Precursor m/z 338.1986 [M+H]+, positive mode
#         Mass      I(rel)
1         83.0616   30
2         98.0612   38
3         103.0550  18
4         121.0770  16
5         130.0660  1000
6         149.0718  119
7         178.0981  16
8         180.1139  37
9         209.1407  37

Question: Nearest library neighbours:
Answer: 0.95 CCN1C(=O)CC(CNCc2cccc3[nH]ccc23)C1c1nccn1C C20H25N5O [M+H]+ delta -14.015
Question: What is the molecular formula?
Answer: C19H23N5O
Question: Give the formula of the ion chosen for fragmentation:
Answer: C19H24N5O+
Question: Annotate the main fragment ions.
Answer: 209.1407 C10H17N4O+, 180.1139 C9H14N3O+, 149.0718 C8H9N2O+, 130.0660 C9H8N+, 98.0612 C5H8NO+
Question: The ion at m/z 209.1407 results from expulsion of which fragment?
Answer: C9H7N
Question: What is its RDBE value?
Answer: 11
Question: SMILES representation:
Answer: C1(=O)CC(CNCc2cccc3cc[nH]c23)C(c2nccn2C)N1C
Question: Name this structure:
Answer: (4S,5R)-4-({[(1H-indol-7-yl)methyl]amino}methyl)-1-methyl-5-(1-methyl-1H-imidazol-2-yl)pyrrolidin-2-one
Question: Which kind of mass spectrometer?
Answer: Bruker timsTOF Pro 2
Question: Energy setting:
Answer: 40 eV
Question: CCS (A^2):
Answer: 175.4
